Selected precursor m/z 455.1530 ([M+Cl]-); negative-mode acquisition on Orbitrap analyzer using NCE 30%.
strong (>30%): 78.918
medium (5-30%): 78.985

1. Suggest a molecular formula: C20H28N4O4S
2. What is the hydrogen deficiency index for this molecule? 9
3. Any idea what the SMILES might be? COCCCNC(=O)NC1CCN(C2=NS(=O)(=O)C(c3ccccc3)=C2C)CC1
4. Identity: 1-(3-METHOXYPROPYL)-3-[1-(4-METHYL-1,1-DIOXIDO-5-PHENYL-3-ISOTHIAZOLYL)-4-PIPERIDINYL]UREA
